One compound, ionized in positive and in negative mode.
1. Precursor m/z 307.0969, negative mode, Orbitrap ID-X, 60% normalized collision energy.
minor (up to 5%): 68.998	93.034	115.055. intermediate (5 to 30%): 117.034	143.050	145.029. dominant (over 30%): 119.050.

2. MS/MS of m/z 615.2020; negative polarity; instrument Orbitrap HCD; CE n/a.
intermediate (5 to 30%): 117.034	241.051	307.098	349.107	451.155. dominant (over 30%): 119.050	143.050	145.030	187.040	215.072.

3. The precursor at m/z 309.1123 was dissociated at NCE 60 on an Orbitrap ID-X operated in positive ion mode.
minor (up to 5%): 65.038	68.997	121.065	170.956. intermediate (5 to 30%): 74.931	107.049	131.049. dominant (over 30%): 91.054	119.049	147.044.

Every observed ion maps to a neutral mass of 308.1042 from 307.0969 as [M-H]-, 308.1046 from 615.2020 as [2M-H]-, 308.1050 from 309.1123 as [M+H]+.
Question: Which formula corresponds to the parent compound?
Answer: C19H16O4
Question: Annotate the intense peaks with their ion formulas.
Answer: from the [2M-H]- precursor, 215.072 C13H11O3-, 187.040 C11H7O3-, 145.030 C9H5O2-, 143.050 C10H7O-, 119.050 C8H7O-
Question: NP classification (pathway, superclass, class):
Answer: Shikimates and Phenylpropanoids / Diarylheptanoids
Question: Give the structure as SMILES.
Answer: c1(C=CC(=O)CC(=O)C=Cc2ccc(O)cc2)ccc(O)cc1
Question: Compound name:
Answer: Bisdemethoxycurcumin
Question: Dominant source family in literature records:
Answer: Zingiberaceae
